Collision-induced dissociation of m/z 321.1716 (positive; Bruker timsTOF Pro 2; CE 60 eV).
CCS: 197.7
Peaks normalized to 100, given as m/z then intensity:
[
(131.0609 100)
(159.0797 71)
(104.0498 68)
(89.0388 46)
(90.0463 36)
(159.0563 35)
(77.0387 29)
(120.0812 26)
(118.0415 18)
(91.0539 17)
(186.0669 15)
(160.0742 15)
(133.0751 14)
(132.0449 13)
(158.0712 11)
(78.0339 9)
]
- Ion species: [M+H]+
- Base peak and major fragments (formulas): 104.0498 C7H6N+, 90.0463 C7H6+, 89.0388 C7H5+
- Which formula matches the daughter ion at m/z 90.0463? C7H6+
- Determine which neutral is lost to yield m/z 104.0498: C12H15N3O
- Which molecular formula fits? C19H20N4O
- Moieties: amide, benzene ring
- Suggested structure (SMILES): c1(NC(=O)c2ccc(-n3cncn3)c(C)c2)ccc(C(C)C)cc1
- Compound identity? 3-methyl-N-[4-(propan-2-yl)phenyl]-4-(1H-1,2,4-triazol-1-yl)benzamide
